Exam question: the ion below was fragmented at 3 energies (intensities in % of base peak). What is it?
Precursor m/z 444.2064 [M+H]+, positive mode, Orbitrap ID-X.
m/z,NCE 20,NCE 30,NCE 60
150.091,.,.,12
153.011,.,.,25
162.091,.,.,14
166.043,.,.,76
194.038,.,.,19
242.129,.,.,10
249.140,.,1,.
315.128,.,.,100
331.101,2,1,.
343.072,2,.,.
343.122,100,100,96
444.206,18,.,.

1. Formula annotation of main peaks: 343.122 C17H19N4O2S+, 194.038 C8H8N3OS+, 166.043 C7H8N3S+, 162.091 C10H12NO+, 153.011 C6H5N2OS+, 150.091 C9H12NO+
2. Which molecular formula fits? C22H29N5O3S
3. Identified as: 2-({6-[4-(3-METHOXYPHENYL)PIPERAZIN-1-YL]PYRIMIDIN-4-YL}SULFANYL)-N-[(OXOLAN-2-YL)METHYL]ACETAMIDE
4. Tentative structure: COc1cccc(N2CCN(c3cc(SCC(=O)NCC4CCCO4)ncn3)CC2)c1
